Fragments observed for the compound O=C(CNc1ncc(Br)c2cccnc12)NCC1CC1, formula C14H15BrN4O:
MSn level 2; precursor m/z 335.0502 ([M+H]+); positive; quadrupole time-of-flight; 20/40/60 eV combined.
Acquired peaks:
peak_mz	norm. int.	assignment
235.9828	100	C9H7BrN3+
263.9774	52	C10H7BrN3O+
208.9720	27	C8H6BrN2+
206.9560	9	C8H4BrN2+
130.0533	6	C8H6N2+
127.0298	6	C8H3N2+
335.0513	6	C14H16BrN4O+
129.0455	3	C8H5N2+
